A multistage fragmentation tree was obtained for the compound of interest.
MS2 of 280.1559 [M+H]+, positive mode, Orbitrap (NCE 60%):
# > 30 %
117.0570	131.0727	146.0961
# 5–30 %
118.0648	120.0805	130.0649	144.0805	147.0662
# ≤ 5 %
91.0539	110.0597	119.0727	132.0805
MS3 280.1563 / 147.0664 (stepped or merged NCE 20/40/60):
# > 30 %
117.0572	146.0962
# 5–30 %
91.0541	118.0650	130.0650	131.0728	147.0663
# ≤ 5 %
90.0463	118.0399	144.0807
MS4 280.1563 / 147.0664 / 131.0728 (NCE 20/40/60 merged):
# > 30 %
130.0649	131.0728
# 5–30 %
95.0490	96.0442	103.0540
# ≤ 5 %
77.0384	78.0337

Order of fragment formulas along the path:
C16H18N5+, minus C9H11N gives C7H7N4+
formula: C16H17N5
smiles: N1(c2ncnc3[nH]ccc23)CCC(c2ccccn2)CC1
